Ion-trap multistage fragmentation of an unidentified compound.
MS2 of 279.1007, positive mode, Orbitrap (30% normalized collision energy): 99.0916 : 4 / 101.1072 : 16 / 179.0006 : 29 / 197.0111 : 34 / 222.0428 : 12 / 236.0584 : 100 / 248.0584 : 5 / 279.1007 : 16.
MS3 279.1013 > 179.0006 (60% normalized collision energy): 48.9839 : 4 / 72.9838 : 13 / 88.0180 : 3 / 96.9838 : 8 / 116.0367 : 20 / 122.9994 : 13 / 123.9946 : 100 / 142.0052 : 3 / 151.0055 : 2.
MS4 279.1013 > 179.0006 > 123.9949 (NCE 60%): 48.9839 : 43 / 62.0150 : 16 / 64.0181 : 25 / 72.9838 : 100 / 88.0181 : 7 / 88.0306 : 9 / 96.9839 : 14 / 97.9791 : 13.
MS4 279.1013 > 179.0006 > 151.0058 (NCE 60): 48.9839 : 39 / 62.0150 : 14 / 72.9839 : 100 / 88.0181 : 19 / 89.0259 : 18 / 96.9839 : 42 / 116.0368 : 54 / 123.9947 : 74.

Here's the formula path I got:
C13H16ClN4O+ -(C5H12N2)-> C8H4ClN2O+ -(C2HNO)-> C6H3ClN+
C13H16ClN4O+ -(C5H12N2)-> C8H4ClN2O+ -(CO)-> C7H4ClN2+
ADDUCT	[M+H]+
FORMULA	C13H15ClN4O
SMILES	CN1CCN(C(=O)c2n[nH]c3ccc(Cl)cc23)CC1
NAME	5-chloro-3-(4-methylpiperazine-1-carbonyl)-1H-indazole
